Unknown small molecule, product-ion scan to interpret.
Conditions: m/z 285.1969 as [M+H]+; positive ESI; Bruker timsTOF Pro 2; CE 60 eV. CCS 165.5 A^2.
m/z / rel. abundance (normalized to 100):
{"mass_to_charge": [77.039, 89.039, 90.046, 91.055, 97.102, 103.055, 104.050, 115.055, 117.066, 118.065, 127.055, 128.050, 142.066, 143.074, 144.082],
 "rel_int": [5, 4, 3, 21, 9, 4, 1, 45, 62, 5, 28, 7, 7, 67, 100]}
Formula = C18H24N2O
Smiles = CCC1(C(=O)NCCc2c[nH]c3ccccc23)CCCC1
